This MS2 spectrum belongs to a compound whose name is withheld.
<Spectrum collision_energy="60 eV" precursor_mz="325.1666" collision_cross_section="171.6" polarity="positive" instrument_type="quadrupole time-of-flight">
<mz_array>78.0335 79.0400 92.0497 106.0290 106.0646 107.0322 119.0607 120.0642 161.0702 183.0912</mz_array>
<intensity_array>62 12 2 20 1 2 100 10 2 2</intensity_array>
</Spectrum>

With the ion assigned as [M+H]+, the free molecule has mass 325.1666 - 1.0073 = 324.1593.
There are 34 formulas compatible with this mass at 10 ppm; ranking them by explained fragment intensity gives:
C15H21FN4O3 -1.4 ppm, 99%
C18H20N4O2 +2.2 ppm, 99%
C11H17FN10O +6.9 ppm, 99%
Rather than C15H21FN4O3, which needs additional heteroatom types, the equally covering C18H20N4O2 is selected (+2.2 ppm, RDBE 11).
With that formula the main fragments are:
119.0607 C7H7N2+, loss of C11H14N2O2
106.0290 C6H4NO+, loss of C12H17N3O
78.0335 C5H4N+, loss of C13H17N3O2
Observed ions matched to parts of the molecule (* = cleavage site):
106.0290 *C(=O)c1ccncc1
78.0335 *c1ccncc1
Taken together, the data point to c1cc(C(=O)N(C)c2ccc(CNC(=O)NCC=C)cc2)ccn1 (C18H20N4O2).
